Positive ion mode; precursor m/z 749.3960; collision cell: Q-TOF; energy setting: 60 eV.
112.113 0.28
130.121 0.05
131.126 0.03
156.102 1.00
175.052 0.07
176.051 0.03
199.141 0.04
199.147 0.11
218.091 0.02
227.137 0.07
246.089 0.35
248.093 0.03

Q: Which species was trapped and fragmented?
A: [2M+H]+
Q: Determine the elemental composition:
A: C19H26N4O4
Q: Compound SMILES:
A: COc1ccccc1-c1noc(C(C)NC(=O)N2CCC(C(C)O)CC2)n1
